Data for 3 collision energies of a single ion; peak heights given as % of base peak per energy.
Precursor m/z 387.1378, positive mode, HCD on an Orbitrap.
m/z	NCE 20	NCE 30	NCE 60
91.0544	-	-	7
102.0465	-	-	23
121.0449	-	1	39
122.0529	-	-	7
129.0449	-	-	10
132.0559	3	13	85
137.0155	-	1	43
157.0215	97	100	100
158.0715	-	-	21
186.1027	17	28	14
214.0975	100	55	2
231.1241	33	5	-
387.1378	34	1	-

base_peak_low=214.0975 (C12H12N3O+); base_peak_high=157.0215 (C8H7ClF+)
- Precursor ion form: [M+H]+
- Annotate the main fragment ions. 231.1241 C12H15N4O+, 214.0975 C12H12N3O+, 186.1027 C11H12N3+, 158.0715 C9H8N3+, 157.0215 C8H7ClF+, 137.0155 C8H6Cl+, 132.0559 C7H6N3+, 129.0449 C8H5N2+
- Give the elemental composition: C20H20ClFN4O
- Canonical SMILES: CC(NC(=O)C1CCN(c2ccc(C#N)cn2)CC1)c1ccc(Cl)c(F)c1
